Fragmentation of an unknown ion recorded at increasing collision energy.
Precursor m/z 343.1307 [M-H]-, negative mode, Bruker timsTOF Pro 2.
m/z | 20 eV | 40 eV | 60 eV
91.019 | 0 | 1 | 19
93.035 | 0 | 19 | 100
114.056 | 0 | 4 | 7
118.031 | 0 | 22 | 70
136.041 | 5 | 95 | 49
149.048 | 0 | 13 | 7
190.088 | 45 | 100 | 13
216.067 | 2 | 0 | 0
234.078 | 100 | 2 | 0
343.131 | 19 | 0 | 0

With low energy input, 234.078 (C12H12NO4-) is the prominent product ion; with high energy input, 93.035 (C6H5O-) is.
fragments	234.078 C12H12NO4-, 190.088 C11H12NO2-, 149.048 C8H7NO2-, 136.041 C7H6NO2-, 118.031 C7H4NO-, 93.035 C6H5O-, 91.019 C6H3O-
formula	C18H20N2O5
smiles	O(Cc1c(C)noc1C)c1ccccc1C(=O)N1CCC(C(=O)O)C1
